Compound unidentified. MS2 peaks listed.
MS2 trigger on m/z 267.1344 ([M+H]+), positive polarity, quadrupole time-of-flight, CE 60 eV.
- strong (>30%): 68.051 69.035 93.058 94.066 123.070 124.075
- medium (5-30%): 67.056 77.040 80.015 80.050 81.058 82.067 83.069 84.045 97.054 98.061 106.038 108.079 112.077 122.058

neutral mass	266.1267
precursor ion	C13H19N2O4+
fragments	124.075 C7H10NO+; 123.070 C7H9NO+; 94.066 C6H8N+; 69.035 C4H5O+; 68.051 C4H6N+
formula	C13H18N2O4
rdbe	6
groups	carboxylic acid; amide
name	(2R)-2-[(2-cyclopropyl-4-methyl-1,3-oxazol-5-yl)formamido]-3-methylbutanoic acid
smiles	Cc1nc(C2CC2)oc1C(=O)NC(C(=O)O)C(C)C
